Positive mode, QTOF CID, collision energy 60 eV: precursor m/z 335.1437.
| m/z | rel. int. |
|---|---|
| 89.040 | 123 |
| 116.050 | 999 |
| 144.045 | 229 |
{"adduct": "[M+H]+", "neutral_mass": "334.1351", "precursor_ion": "C17H23N2O3S+", "formula": "C17H22N2O3S", "smiles": "CN(C(=O)c1cccc2cc[nH]c12)C1CCCCC1S(C)(=O)=O"}
